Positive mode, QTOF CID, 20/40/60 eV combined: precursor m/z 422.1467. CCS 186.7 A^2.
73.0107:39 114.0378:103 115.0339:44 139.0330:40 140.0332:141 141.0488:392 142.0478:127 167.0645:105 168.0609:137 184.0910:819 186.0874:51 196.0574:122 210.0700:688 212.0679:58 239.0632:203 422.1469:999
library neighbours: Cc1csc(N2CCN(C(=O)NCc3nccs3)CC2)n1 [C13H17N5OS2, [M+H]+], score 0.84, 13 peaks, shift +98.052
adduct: [M+H]+
neutral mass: 421.1384
formula: C19H21F2N5O2S
precursor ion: C19H22F2N5O2S+
fragments: 239.0632 C11H9F2N2O2+, 210.0700 C9H12N3OS+, 142.0478 C7H6F2N+
smiles: Cc1csc(N2CCN(C(=O)NC3CCN(c4c(F)cccc4F)C3=O)CC2)n1
